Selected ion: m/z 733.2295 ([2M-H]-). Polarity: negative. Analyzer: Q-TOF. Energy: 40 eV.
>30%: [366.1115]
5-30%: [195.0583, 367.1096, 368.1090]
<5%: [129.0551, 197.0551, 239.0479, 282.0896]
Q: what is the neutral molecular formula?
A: C18H22ClNO5
Q: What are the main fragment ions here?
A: 366.1115 C18H21ClNO5-; 282.0896 C14H17ClNO3-; 195.0583 C11H12ClO-
Q: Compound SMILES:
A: O=C(O)CC1CN(C(=O)C2(c3ccc(Cl)cc3)CCOCC2)CCO1
